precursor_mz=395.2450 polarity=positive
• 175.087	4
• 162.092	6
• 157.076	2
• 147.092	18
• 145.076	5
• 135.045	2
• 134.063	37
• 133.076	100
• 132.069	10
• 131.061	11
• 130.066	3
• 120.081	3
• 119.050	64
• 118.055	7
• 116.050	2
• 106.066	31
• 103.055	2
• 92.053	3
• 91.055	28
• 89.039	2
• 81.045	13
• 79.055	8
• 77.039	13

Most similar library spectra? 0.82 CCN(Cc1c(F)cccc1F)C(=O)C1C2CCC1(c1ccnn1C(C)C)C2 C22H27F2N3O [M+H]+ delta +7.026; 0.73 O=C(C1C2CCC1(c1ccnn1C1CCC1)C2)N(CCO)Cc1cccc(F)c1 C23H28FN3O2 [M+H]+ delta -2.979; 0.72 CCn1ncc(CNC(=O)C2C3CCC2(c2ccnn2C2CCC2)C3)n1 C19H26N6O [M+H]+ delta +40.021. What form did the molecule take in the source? [M+H]+. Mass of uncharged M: 394.2369. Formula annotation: C23H30N4O2. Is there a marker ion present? 91.055 = benzyl/tropylium; 77.039 = phenyl. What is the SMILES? CC(C)n1nccc1C12CCC(C1)C2C(=O)NCc1cccc(C(=O)N(C)C)c1. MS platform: Bruker timsTOF Pro 2. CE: 60 eV. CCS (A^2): 189.6.
